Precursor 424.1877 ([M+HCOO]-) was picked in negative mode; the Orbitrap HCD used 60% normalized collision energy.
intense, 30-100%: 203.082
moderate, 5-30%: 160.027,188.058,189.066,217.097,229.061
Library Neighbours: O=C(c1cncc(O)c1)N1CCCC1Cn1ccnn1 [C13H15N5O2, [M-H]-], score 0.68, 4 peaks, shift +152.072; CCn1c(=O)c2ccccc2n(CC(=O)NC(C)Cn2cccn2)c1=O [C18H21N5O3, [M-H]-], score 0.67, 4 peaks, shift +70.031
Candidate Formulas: C22H25N3O3 (-0.2 ppm), C20H27F2N3S (+0.3 ppm), C11H28ClF2N7O3 (-4.0 ppm); 28 CHNOPSFCl formulas within 5 ppm
Formula: C22H25N3O3
Fragments: 189.066 C10H9N2O2-
Rdbe: 12
Groups: amide, benzene ring, imidazole
Smiles: c12cc3c(cc1OCCO2)nc(C(C)C)n3CC(=O)Nc1ccc(CC)cc1
